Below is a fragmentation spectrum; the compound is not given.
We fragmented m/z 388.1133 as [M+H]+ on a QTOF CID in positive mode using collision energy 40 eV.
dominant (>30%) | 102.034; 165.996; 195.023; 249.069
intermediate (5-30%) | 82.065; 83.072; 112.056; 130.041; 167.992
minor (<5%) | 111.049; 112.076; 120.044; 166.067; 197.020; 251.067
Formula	C19H18FN3O3S
Smiles	N#Cc1ccc(S(=O)(=O)N2CCC(C(=O)Nc3ccc(F)cc3)CC2)cc1
